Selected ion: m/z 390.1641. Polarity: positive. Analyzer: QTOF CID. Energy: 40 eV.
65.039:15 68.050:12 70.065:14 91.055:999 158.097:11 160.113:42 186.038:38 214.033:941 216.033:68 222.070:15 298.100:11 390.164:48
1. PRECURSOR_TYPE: [M+H]+
2. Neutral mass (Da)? 389.1562
3. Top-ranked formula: C23H23N3OS
4. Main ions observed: 214.033 C12H8NOS+; 186.038 C11H8NS+; 160.113 C11H14N+; 91.055 C7H7+
5. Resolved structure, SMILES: O=C(NC1CCN(Cc2ccccc2)C1)c1cccnc1Sc1ccccc1
